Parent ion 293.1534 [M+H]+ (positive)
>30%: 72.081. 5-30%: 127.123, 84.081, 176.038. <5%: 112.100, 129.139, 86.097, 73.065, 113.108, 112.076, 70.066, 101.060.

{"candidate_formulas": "C12H24N2O4S (+1.5 ppm), C15H21ClN4 (+2.2 ppm), C16H16N6 (+8.5 ppm), C8H17F5N6 (+9.0 ppm); 24 CHNOPSFCl formulas within 10 ppm", "formula": "C12H24N2O4S", "fragments": "127.123 C7H15N2+, 84.081 C5H10N+, 72.081 C4H10N+", "rdbe": "2", "smiles": "COC(=O)C(C)CS(=O)(=O)N1CCN(C)C(C)C1C", "name": "methyl 2-methyl-3-[(2,3,4-trimethylpiperazin-1-yl)sulfonyl]propanoate", "instrument": "Bruker timsTOF Pro 2", "collision_energy": "40 eV", "ccs": "165.5"}
